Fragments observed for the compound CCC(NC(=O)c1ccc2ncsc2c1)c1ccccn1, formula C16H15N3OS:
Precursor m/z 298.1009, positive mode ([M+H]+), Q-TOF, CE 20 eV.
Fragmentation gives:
5–30 %: [179.0282 [C8H7N2OS+], 280.0912 [C16H14N3S+]]
> 30 %: [120.0811 [C8H10N+], 162.0013 [C8H4NOS+], 298.1015 [C16H16N3OS+]]
CCS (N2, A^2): 171.3
